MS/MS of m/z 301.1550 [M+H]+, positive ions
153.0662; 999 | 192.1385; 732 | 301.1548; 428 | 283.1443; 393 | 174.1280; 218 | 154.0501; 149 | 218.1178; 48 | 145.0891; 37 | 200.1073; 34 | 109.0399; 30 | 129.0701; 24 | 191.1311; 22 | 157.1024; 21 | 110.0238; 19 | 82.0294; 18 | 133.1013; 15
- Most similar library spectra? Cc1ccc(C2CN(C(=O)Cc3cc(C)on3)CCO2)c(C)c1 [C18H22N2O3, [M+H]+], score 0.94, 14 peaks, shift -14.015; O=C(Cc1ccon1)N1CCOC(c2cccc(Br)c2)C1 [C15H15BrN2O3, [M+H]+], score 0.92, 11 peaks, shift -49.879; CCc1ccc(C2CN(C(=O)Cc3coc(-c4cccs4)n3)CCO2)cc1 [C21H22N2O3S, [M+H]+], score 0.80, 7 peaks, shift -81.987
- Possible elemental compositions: C17H20N2O3 (+1.1 ppm), C11H26Cl2N4O (-2.1 ppm), C12H20F4N2O2 (+5.4 ppm); 32 CHNOPSFCl formulas within 10 ppm
- Identify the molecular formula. C17H20N2O3
- SMILES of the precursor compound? C1(c2ccc(CC)cc2)CN(C(=O)Cc2ccon2)CCO1
- Instrument: Bruker timsTOF Pro 2
- Energy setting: 20 eV
- CCS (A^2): 173.3
